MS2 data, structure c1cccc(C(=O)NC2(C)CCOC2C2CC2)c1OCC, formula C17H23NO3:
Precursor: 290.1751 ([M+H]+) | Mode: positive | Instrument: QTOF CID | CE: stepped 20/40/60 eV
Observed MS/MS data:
77.0390|16;93.0339|22
121.0290|85;121.0654|58
125.0966|25;131.0497|21
149.0604|100;290.1759|99
CCS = 165.8
